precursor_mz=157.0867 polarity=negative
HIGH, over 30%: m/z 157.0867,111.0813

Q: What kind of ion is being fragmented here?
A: [M-H]-
Q: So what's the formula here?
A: C8H14O3
Q: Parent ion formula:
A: C8H13O3-
Q: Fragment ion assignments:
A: 111.0813 C7H11O-
Q: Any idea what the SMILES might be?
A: O=C(O)C1(O)CCC(C)CC1
Q: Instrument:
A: Orbitrap ID-X
Q: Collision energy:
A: 20% (normalized)
